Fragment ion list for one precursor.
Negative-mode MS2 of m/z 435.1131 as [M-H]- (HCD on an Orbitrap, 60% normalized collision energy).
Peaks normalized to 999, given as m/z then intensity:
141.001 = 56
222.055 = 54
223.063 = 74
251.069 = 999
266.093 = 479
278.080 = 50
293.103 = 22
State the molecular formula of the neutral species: C22H20N4O4S
Resolved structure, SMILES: c1(-c2cc3nc4c(c(=O)n3[nH]2)CN(S(=O)(=O)c2ccccc2)CC4)ccc(OC)cc1
